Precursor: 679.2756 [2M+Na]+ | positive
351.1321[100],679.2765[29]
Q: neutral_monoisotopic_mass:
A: 328.1423
Q: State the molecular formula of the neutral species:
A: C18H20N2O4
Q: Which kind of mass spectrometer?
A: Bruker timsTOF Pro 2
Q: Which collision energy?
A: 20 eV
Q: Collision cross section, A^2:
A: 264.9
